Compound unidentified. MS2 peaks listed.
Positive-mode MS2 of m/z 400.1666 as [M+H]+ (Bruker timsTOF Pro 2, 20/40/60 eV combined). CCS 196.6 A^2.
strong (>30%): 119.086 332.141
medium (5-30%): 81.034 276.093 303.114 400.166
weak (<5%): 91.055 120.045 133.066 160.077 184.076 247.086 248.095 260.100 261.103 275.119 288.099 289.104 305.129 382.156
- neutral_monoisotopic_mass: 399.1583
- Precursor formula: C24H22N3O3+
- What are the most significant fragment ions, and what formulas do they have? 332.141 C20H18N3O2+; 305.129 C19H17N2O2+; 303.114 C19H15N2O2+; 119.086 C9H11+; 81.034 C5H5O+
- How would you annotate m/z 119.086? C9H11+
- Which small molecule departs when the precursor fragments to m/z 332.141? C4H4O
- Diagnostic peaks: 91.055 = benzyl/tropylium
- Predicted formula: C24H21N3O3
- how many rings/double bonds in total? 16
- What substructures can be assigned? lactam, phenol, benzene ring, furan, pyrazole
- Can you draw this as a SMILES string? CCc1ccc(C2c3c(-c4ccccc4O)n[nH]c3C(=O)N2Cc2ccco2)cc1
